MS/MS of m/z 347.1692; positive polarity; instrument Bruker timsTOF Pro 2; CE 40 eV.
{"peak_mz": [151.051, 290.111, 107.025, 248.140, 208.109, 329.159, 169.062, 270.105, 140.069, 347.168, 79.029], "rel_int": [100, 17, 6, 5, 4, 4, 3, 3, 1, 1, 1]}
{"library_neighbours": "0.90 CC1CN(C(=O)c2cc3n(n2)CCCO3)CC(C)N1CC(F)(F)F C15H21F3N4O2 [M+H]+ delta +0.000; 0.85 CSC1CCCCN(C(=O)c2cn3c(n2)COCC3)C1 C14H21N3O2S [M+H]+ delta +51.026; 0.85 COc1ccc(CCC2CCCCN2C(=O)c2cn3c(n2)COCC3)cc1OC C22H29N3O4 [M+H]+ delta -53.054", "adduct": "[M+H]+", "formula": "C15H21F3N4O2", "smiles": "CC1CN(C(=O)c2cn3c(n2)COCC3)CC(C)N1CC(F)(F)F", "name": "(2R,6S)-4-{5H,6H,8H-imidazo[2,1-c][1,4]oxazine-2-carbonyl}-2,6-dimethyl-1-(2,2,2-trifluoroethyl)piperazine"}
